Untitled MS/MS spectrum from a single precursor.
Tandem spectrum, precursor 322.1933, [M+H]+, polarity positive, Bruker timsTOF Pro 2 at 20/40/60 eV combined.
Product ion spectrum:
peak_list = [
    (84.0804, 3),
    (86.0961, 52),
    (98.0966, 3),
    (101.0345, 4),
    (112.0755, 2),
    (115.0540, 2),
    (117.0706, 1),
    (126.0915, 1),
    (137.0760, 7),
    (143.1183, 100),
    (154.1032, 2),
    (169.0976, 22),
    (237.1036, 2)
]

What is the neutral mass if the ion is [M+H]+? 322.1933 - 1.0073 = 321.1860 Da.
17 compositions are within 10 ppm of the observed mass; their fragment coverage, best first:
C17H24FN3O2 +2.4 ppm, 99%
C14H25F2N3O3 -1.2 ppm, 95%
C14H28FN3O2S -8.1 ppm, 94%
C12H27N5O3S +8.0 ppm, 93%
Scoring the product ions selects C17H24FN3O2 (mass error +2.4 ppm, RDBE 7).
Interpreting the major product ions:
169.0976 C8H13N2O2+, loss of C9H12FN
143.1183 C7H15N2O+, loss of C10H10FNO
137.0760 C9H10F+, loss of C8H15N3O2
101.0345 C3H5N2O2+, loss of C14H20FN
86.0961 C5H12N+, loss of C12H13FN2O2
The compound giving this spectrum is 3-[2-(4-fluoro-2-methylphenyl)ethyl]-1-[2-oxo-2-(piperidin-1-yl)ethyl]urea, C17H24FN3O2, SMILES Cc1cc(F)ccc1CCNC(=O)NCC(=O)N1CCCCC1.
